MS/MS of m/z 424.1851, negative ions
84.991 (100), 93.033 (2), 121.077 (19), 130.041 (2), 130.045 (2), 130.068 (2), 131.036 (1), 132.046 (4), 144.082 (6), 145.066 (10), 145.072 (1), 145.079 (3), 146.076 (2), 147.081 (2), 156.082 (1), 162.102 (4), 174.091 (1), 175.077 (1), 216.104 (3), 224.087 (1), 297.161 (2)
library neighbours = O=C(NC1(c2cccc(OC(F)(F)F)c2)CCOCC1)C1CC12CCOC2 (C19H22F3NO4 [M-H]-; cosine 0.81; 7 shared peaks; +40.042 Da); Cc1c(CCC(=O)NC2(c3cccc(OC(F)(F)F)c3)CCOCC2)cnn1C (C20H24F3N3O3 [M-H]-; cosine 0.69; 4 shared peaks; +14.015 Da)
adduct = [M-H]-
neutral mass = 425.1926
formula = C21H26F3N3O3
smiles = c1(C(C)CC(=O)NC2(c3cccc(OC(F)(F)F)c3)CCOCC2)c(C)n[nH]c1C
name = 3-(3,5-dimethyl-1H-pyrazol-4-yl)-N-{4-[3-(trifluoromethoxy)phenyl]oxan-4-yl}butanamide
instrument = Bruker timsTOF Pro 2
collision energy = 60 eV
ccs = 194.2
